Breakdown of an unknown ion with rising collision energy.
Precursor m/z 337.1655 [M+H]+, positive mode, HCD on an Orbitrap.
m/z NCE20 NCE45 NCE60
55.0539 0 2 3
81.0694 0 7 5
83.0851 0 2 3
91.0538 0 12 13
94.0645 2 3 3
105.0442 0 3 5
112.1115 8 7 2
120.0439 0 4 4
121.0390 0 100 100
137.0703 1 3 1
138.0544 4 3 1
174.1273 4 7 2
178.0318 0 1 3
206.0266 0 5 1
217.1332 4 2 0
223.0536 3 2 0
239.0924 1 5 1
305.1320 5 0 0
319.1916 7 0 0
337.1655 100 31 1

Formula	C19H20N4O2
Name	4-methyl-N-{2-[3-(4-pyridinyl)-1,2,4-oxadiazol-5-yl]phenyl}pentanamide
Smiles	CC(C)CCC(=O)Nc1ccccc1-c1nc(-c2ccncc2)no1
